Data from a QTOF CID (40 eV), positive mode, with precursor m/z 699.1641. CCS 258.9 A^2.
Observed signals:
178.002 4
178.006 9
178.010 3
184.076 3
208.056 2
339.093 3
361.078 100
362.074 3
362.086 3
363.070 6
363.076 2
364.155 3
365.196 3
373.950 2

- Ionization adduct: [2M+Na]+
- Proposed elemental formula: C14H18N4O2S2
- Best-matching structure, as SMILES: C1C(C)OC(c2ccsc2)CN1C(=O)Nc1nnc(CC)s1
